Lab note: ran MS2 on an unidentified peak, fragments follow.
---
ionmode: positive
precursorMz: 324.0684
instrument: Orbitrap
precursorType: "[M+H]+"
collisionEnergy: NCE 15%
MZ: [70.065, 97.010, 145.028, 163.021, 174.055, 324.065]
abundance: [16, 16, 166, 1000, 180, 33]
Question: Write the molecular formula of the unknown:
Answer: C18H13NO3S
Question: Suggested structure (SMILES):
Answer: O=C(NCc1cc(-c2ccco2)cs1)c1cc2ccccc2o1
